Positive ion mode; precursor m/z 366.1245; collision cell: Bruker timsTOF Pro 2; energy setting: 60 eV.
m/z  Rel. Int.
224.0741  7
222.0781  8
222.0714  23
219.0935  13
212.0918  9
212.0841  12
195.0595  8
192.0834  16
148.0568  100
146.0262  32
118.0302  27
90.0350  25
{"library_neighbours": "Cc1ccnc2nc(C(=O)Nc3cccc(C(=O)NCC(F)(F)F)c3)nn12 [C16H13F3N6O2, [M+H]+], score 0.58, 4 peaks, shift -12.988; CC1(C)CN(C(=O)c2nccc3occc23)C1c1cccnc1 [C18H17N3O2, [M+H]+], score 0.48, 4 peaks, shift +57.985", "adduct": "[M+H-NH3]+", "formula": "C20H19FN4O3", "smiles": "NC(=O)CCNC(=O)c1cccc(NC(=O)Cc2c[nH]c3ccc(F)cc23)c1"}
